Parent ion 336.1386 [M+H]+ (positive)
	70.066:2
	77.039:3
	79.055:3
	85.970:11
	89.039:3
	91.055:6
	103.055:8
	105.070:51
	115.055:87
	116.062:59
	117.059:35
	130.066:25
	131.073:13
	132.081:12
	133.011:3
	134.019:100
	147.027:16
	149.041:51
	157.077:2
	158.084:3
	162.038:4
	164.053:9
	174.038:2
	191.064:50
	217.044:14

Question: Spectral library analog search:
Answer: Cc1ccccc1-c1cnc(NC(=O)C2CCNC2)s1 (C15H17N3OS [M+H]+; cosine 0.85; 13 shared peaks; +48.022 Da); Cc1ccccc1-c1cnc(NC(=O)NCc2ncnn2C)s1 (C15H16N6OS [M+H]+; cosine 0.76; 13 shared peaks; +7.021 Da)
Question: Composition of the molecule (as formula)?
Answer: C16H21N3O3S
Question: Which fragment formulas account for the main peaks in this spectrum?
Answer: 217.044 C11H9N2OS+, 191.064 C10H11N2S+, 162.038 C9H8NS+, 91.055 C7H7+, 77.039 C6H5+
Question: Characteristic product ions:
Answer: 77.039 = phenyl
Question: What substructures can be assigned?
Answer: alcohol, methoxy, urea, benzene ring, thiazole
Question: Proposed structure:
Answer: COCCC(CO)NC(=O)Nc1ncc(-c2ccccc2C)s1
Question: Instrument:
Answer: Bruker timsTOF Pro 2
Question: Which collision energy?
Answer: 60 eV
Question: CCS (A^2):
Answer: 183.5
